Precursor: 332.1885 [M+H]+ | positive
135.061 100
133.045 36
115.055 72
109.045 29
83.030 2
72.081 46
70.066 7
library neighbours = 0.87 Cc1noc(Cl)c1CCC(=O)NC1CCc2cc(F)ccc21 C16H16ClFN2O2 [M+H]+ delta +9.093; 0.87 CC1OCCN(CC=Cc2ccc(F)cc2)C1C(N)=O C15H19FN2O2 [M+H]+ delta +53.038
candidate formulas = C17H22FN5O (+1.2 ppm), C18H31Cl2N (-6.4 ppm), C17H27F2NOS (+9.3 ppm); 26 CHNOPSFCl formulas within 10 ppm
formula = C17H22FN5O
precursor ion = C17H23FN5O+
smiles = CN(C)CCn1cc(NC(=O)NC2CCc3cc(F)ccc32)cn1
instrument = Bruker timsTOF Pro 2
collision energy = 60 eV
ccs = 191.3
